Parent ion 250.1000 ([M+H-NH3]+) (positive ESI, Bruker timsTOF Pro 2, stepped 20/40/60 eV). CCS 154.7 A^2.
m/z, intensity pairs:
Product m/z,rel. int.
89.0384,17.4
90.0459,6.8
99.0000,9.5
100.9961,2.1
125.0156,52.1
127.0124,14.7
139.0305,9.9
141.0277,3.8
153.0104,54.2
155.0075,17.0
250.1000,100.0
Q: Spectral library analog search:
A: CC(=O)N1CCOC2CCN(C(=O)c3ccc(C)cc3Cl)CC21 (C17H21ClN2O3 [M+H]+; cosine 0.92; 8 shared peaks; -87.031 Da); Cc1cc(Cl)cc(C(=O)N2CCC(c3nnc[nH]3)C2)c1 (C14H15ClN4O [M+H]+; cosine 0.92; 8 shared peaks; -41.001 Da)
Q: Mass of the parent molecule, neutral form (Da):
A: 266.1186
Q: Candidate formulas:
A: C11H20ClFN2O2 (-1.7 ppm), C11H22O5S (+1.8 ppm), C14H19ClN2O (+2.6 ppm), C7H16ClFN8 (+8.4 ppm), C17H15FN2 (-10.0 ppm); 18 CHNOPSFCl formulas within 10 ppm
Q: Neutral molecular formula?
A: C14H19ClN2O
Q: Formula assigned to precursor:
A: C14H17ClNO+
Q: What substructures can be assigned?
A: amide; primary amine; benzene ring; piperidine; aryl chloride
Q: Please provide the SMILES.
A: Cc1cc(C(=O)N2CCCCC2CN)ccc1Cl
